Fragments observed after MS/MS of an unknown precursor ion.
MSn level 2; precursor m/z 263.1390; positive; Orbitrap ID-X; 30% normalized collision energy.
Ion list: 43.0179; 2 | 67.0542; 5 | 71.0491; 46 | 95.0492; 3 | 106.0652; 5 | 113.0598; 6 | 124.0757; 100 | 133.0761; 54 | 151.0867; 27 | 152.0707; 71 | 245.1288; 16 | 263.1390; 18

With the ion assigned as [M+H]+, the free molecule has mass 263.1390 - 1.0073 = 262.1317.
5 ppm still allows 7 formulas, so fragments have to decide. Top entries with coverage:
C14H18N2O3 -0.1 ppm, 100%
C7H18N8OS -2.7 ppm, 53%
C9H19ClN6O +3.2 ppm, 46%
C8H19N6O2P +3.9 ppm, 79%
C11H19FN2O4 -4.4 ppm, 48%
Given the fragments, C14H18N2O3 is the most plausible formula (-0.1 ppm; RDBE 7).
Top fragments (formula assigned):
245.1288 C14H17N2O2+, loss of water (H2O)
151.0867 C8H11N2O+, loss of C6H8O2
133.0761 C8H9N2+, loss of C6H10O3
124.0757 C7H10NO+, loss of C7H9NO2
113.0598 C6H9O2+, loss of C8H10N2O
106.0652 C7H8N+, loss of C7H11NO3
95.0492 C6H7O+, loss of C8H12N2O2
71.0491 C4H7O+, loss of C10H12N2O2
67.0542 C5H7+, loss of C9H12N2O3
Here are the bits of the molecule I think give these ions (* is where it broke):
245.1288 *C(=O)CC1CC(NC(=O)c2cc(C)cc(C)n2)C1
151.0867 *NC(=O)c1cc(C)cc(C)n1
113.0598 *C1CC(CC(=O)O)C1
106.0652 *c1cc(C)cc(C)n1
Compound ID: 2-[3-(4,6-dimethylpyridine-2-amido)cyclobutyl]acetic acid; molecular formula C14H18N2O3; SMILES Cc1cc(C)nc(C(=O)NC2CC(CC(=O)O)C2)c1
